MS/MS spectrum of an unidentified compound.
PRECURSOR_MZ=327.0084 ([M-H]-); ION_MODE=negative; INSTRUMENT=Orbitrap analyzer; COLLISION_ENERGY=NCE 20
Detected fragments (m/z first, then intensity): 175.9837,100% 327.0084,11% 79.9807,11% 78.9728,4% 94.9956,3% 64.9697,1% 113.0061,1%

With [M-H]- as the ion type, we get M = 327.0084 + 1.0073 = 328.0157.
Taking C10H11F3N2O3S2 from the 60 candidates at 5 ppm (-2.0 ppm error, RDBE 5).
Main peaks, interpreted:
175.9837 C5H6NO2S2-, loss of C5H4F3NO
94.9956 C5H3S-, loss of C5H7F3N2O3S
79.9807 H2NO2S-, loss of C10H8F3NOS
78.9728 HNO2S-, loss of C10H9F3NOS
Suggested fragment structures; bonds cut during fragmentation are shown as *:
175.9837 *Cc1ccc(S(N)(=O)=O)s1
94.9956 *Cc1ccc(*)s1
79.9807 *S(N)(=O)=O
78.9728 *S(N)(=O)=O
Best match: NS(=O)(=O)c1ccc(CC(=O)NC2(C(F)(F)F)CC2)s1 [C10H11F3N2O3S2]
